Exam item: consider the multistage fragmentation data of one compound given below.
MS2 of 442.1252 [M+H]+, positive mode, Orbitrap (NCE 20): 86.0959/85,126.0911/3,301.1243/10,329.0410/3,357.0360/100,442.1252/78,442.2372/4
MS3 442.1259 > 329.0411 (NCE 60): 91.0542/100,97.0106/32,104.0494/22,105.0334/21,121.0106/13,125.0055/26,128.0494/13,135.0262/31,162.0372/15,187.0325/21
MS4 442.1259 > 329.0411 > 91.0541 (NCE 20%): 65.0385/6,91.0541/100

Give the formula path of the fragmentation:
C22H24N3O3S2+ -(C6H11NO)-> C16H13N2O2S2+
Question: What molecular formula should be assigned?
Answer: C22H23N3O3S2
Question: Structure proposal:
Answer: c1ccccc1S(=O)(=O)c1[nH]c(-c2ccccc2)nc1SCC(=O)N1CCCCC1
